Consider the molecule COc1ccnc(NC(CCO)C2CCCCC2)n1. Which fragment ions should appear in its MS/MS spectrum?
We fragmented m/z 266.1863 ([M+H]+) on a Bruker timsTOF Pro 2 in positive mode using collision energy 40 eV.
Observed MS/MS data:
LARGE, >30%: 126.0669 / 81.0706
MEDIUM, 5-30%: 109.0405 / 95.0863 / 79.0550 / 94.0406 / 70.0296
SMALL, <5%: 77.0396 / 123.1170 / 93.0709
Ion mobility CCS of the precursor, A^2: 164.3
